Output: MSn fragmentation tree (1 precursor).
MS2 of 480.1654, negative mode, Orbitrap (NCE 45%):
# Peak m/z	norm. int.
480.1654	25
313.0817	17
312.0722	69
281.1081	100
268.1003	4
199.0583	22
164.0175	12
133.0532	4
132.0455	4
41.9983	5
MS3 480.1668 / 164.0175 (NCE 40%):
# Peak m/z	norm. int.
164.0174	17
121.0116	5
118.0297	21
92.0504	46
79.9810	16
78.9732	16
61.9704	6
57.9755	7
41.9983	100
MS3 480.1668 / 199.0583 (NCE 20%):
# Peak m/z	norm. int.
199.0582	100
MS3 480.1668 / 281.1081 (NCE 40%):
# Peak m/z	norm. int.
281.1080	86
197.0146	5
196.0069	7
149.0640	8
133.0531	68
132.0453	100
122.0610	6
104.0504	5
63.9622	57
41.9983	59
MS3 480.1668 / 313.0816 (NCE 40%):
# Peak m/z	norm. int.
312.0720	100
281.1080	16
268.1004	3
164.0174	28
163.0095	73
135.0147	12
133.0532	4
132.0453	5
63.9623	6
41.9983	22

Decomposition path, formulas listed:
C27H30NO3S2-, minus C19H24O2S gives C8H6NOS-
C27H30NO3S2-, minus C14H19NO3S gives C13H11S-
C27H30NO3S2-, minus C13H11S gives C14H19NO3S-
C27H30NO3S2-, minus C13H11 gives C14H19NO3S2-
Adduct: [M-H]-
Formula: C27H31NO3S2
Smiles: c1cc(CSCc2ccc(-c3ccccc3)cc2)ccc1C(=O)NS(=O)(=O)CCCCCC
